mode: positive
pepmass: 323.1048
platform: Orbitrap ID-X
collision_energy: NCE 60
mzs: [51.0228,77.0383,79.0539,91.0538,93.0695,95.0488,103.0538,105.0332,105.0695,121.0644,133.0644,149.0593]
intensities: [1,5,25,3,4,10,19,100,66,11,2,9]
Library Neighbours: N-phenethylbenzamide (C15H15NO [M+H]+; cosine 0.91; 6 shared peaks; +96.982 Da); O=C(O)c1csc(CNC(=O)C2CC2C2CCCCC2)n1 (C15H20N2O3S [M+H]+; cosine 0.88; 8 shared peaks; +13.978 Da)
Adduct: [M+H]+
Formula: C15H18N2O4S
Groups: sulfonamide; benzene ring
Name: N-[5-(propan-2-yl)-1,2-oxazol-3-yl]-3,4-dihydro-2H-1-benzopyran-8-sulfonamide
Smiles: CC(C)c1cc(NS(=O)(=O)c2cccc3c2OCCC3)no1
